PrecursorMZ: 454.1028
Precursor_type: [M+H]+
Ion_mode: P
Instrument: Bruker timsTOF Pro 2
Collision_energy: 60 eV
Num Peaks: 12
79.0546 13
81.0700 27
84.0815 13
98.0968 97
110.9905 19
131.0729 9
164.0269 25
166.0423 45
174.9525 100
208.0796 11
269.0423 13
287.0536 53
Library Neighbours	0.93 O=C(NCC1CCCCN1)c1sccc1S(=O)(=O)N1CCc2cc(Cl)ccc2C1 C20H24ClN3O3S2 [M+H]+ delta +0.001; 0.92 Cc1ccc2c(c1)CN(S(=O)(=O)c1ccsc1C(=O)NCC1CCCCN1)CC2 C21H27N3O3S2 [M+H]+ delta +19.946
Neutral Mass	453.0948
Formula	C20H24ClN3O3S2
Diagnostic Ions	84.0815 = tetrahydropyridinium (piperidine type)
Smiles	C1CCCNC1CNC(=O)c1sccc1S(=O)(=O)N1CCc2c(Cl)cccc2C1
